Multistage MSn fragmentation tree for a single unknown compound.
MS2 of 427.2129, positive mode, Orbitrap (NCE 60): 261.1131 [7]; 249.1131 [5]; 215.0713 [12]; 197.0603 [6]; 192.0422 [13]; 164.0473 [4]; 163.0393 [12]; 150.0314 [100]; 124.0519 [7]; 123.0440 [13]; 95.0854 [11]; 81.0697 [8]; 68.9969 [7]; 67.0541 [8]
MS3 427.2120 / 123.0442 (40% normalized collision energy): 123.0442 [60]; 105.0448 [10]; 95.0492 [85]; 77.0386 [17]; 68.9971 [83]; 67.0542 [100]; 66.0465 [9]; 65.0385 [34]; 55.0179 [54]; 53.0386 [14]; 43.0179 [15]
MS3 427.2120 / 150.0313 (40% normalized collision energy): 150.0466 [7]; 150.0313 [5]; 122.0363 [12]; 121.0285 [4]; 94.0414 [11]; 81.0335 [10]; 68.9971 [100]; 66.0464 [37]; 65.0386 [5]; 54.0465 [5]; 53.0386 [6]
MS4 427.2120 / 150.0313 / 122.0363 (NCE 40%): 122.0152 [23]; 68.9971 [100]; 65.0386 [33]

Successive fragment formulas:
C25H31O6+, minus C18H24O4 gives C7H7O2+
C25H31O6+, minus C17H25O3 gives C8H6O3+, minus CO gives C7H6O2+
Give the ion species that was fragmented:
[M+H]+
Provide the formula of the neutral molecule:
C25H30O6
Which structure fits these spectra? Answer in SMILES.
CCCCCc1cc2cc(O)cc(Oc3c(O)cc(O)cc3CCCCC)c2c(=O)o1
Can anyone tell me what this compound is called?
8-(2,4-dihydroxy-6-pentylphenoxy)-6-hydroxy-3-pentyl-1H-isochromen-1-one
